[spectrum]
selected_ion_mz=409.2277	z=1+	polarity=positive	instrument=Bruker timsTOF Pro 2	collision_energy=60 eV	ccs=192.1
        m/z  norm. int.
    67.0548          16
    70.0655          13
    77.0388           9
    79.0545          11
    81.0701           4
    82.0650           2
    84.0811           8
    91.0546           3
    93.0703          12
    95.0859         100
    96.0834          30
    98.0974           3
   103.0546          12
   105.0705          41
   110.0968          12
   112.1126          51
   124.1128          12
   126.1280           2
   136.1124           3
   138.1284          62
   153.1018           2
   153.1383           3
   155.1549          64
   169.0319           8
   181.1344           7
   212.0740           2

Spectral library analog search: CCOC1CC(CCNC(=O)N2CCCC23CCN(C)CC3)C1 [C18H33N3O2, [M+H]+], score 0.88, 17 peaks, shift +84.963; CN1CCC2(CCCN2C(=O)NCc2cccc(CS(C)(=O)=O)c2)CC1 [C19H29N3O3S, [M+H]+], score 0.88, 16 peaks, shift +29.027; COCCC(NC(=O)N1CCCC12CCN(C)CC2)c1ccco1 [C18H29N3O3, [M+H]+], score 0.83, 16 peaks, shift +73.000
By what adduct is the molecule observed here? [M+H]+
Which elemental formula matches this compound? C20H32N4O3S
Structure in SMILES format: CC(NC(=O)N1CCCC12CCN(C)CC2)c1cccc(S(=O)(=O)N(C)C)c1
